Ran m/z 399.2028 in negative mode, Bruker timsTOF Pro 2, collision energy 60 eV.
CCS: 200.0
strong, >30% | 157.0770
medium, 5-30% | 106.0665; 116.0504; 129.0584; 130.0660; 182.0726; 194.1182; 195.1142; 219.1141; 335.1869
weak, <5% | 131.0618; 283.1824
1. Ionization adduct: [M+HCOO]-
2. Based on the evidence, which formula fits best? C20H26N4O2
3. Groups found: amide, benzene ring, pyrazole
4. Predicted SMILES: C1(NC(=O)c2cnn(-c3ccccc3C)c2)(C(N)=O)CCC(C)(C)CC1
